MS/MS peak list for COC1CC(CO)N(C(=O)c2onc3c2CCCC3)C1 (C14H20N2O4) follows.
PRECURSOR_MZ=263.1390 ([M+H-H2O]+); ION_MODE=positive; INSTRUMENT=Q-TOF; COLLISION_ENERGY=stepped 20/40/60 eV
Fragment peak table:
[80.013]=15.2 C4H2NO+
[94.064]=7.5 C6H8N+
[112.076]=7.7 C6H10NO+
[129.021]=12.8
[140.070]=7.1 C7H10NO2+
[150.055]=40.2 C8H8NO2+
[231.113]=34.6 C13H15N2O2+
[263.139]=100.0 C14H19N2O3+
